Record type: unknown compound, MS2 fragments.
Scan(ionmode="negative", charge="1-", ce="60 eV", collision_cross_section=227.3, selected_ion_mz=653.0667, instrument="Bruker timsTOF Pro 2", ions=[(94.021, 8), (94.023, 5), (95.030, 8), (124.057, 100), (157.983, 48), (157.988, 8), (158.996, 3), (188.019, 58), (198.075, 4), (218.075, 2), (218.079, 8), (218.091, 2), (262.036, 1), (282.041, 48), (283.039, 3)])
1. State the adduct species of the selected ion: [2M-H]-
2. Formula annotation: C14H11F2NO4S
3. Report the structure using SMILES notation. CN(c1ccc(F)cc1)S(=O)(=O)c1ccc(F)c(C(=O)O)c1
